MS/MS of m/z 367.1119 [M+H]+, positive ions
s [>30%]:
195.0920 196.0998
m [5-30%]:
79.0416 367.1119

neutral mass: 366.1038
candidate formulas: C20H15F5O (+0.9 ppm), C20H18N2O3S (+2.2 ppm), C16H18N2O8 (-4.6 ppm), C12H23ClN6OS2 (-4.7 ppm); 66 CHNOPSFCl formulas within 5 ppm
formula: C20H18N2O3S
fragments: 195.0920 C13H11N2+; 79.0416 C5H5N+
smiles: COc1ccc(S(=O)(=O)Nc2ccccc2C=Cc2ccncc2)cc1
instrument: Orbitrap ID-X
collision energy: NCE 30%
